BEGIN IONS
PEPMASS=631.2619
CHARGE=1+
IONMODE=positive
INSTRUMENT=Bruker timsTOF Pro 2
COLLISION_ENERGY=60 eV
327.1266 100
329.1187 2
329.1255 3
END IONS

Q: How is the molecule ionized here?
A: [2M+Na]+
Q: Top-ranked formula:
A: C15H20N4OS
